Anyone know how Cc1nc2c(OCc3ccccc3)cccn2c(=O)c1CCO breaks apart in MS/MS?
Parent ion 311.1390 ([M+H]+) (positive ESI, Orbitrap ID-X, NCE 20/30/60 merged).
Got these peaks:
311.1390 <26> "C18H19N2O3+"
225.1023 <28> "C14H13N2O+"
219.0764 <3> "C11H11N2O3+"
176.0945 <5> "C10H12N2O+"
175.0867 <13> "C10H11N2O+"
161.0709 <5> "C9H9N2O+"
137.0346 <3>
135.0552 <9>
91.0540 <100> "C7H7+"
65.0383 <3>
